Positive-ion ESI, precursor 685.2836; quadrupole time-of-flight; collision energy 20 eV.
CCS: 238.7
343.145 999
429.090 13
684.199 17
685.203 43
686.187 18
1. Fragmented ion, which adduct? [2M+H]+
2. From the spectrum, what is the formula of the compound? C19H19FN2O3
